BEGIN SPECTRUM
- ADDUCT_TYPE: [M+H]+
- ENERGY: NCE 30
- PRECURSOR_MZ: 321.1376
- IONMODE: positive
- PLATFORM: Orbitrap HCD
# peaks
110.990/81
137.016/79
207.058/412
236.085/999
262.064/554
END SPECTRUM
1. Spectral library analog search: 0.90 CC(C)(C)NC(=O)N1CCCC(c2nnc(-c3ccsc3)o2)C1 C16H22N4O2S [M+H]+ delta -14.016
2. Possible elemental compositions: C15H20N4O2S (-1.2 ppm), C14H24O6S (+3.0 ppm), C17H21ClN2O2 (+3.6 ppm); 24 CHNOPSFCl formulas within 5 ppm
3. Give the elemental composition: C15H20N4O2S
4. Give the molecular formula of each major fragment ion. 262.064 C12H12N3O2S+, 236.085 C11H14N3OS+, 207.058 C10H11N2OS+
5. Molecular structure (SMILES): CC(C)NC(=O)N1CCCC(c2nnc(-c3cccs3)o2)C1
